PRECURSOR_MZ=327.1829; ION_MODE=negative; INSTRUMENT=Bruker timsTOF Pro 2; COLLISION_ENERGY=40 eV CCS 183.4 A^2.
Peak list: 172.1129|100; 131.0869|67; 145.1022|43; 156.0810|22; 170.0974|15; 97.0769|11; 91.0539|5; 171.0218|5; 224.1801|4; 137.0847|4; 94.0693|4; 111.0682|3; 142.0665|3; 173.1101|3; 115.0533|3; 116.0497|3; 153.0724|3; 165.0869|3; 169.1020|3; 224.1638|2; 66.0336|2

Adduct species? [M-H]-
Neutral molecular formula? C18H24N4O2
Suggested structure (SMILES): Cc1ccccc1C1CC(C)N(CCc2cn(CC(=O)O)nn2)C1
